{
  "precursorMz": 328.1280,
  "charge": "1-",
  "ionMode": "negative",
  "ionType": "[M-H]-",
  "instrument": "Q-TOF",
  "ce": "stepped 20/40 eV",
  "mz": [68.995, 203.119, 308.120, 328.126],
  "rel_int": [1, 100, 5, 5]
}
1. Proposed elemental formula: C15H18F3N3O2
2. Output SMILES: O=C(CN1CCC(c2ccccc2)C1)NC(=O)NCC(F)(F)F
